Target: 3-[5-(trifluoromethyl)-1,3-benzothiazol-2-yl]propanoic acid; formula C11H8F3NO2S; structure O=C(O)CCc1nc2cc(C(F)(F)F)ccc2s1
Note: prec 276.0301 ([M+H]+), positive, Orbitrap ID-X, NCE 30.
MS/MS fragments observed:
above 30% of base peak:
258.0190
5-30%:
216.0088	230.0244
below 5%:
276.0299
